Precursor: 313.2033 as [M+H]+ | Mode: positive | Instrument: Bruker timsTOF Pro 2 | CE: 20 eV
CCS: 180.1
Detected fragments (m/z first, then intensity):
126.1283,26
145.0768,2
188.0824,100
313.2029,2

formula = C18H24N4O
smiles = O=C(NCCc1nc2ccccc2[nH]1)N(CC1CC1)CC1CC1
name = 1-[2-(1H-1,3-benzodiazol-2-yl)ethyl]-3,3-bis(cyclopropylmethyl)urea
